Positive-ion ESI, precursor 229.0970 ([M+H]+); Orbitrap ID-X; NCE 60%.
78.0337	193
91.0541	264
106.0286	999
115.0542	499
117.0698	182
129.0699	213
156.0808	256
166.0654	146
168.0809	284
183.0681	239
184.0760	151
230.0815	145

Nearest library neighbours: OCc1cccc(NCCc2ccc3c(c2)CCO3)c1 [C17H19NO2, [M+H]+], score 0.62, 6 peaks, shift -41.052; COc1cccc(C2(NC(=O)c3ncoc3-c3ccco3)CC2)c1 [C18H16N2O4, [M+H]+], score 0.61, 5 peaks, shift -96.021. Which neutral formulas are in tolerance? C13H12N2O2 (-0.7 ppm), C5H14ClFN6O (-1.9 ppm), C8H13ClN6 (+3.1 ppm); 7 CHNOPSFCl formulas within 5 ppm. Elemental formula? C13H12N2O2. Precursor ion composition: C13H13N2O2+. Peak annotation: 183.0681 C12H9NO+; 168.0809 C12H10N+; 156.0808 C11H10N+; 106.0286 C6H4NO+; 91.0541 C7H7+. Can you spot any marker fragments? 91.0541 = benzyl/tropylium. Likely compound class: Pyridinecarboxylic acids and derivatives. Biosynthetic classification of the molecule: Alkaloids / Nicotinic acid alkaloids. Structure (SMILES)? NC(=O)c1c[nH]c(Cc2ccccc2)cc1=O. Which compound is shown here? Aspernigrin A. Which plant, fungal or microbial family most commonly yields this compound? Trichocomaceae.
